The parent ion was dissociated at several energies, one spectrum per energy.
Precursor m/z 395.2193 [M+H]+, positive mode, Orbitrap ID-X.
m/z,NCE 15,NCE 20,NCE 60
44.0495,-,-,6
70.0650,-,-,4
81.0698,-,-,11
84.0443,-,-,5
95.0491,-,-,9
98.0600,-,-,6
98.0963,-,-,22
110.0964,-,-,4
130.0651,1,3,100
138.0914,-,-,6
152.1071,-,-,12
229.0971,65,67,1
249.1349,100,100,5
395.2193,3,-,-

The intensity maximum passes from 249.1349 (C12H17N4O2+) at low energy to 130.0651 (C9H8N+) at high energy.
- What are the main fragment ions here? 249.1349 C12H17N4O2+; 229.0971 C13H13N2O2+; 152.1071 C9H14NO+; 130.0651 C9H8N+; 98.0963 C6H12N+; 81.0698 C6H9+
- Which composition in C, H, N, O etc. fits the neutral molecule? C21H26N6O2
- Compound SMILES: O=C(CCC(=O)N1CCC(c2ccccc2)=N1)N1CCCC(Cn2ccnn2)C1
